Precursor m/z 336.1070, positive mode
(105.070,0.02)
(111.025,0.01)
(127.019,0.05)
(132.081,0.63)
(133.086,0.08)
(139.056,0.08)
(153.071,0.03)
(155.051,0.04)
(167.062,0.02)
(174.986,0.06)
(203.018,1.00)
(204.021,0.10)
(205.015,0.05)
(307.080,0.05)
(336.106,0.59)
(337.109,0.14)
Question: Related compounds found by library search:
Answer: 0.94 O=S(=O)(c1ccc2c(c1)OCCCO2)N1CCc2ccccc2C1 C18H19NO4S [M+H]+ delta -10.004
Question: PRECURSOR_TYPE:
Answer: [M+H]+
Question: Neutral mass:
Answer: 335.0991
Question: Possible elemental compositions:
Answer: C17H18FNO3S (+1.7 ppm), C9H22FN3O5S2 (+3.7 ppm), C9H23ClFN5OS2 (-5.8 ppm), C11H23ClFNO5S (+8.3 ppm), C10H19F2NO9 (-9.1 ppm); 74 CHNOPSFCl formulas within 10 ppm
Question: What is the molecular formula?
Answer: C17H18FNO3S
Question: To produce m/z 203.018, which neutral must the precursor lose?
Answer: C9H11N
Question: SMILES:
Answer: CCOc1cc(S(=O)(=O)N2CCc3ccccc3C2)ccc1F
Question: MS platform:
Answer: Bruker timsTOF Pro 2
Question: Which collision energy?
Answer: 20 eV
Question: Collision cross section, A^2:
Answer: 175.5
